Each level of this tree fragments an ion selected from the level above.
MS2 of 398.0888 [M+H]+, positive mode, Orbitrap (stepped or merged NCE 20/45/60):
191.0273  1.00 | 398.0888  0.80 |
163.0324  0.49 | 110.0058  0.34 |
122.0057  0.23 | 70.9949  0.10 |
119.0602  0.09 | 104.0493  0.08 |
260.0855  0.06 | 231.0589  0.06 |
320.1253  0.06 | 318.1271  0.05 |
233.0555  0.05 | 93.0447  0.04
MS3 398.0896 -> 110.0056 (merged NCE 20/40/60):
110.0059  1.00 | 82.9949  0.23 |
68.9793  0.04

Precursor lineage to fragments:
C16H15F3N5O2S+ -(C11H11F3N4O2)-> C5H4NS+
Based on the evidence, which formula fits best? C16H14F3N5O2S. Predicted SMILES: Cc1nc(-n2cccc2)sc1C(=O)N1CCC(c2noc(C(F)(F)F)n2)C1.
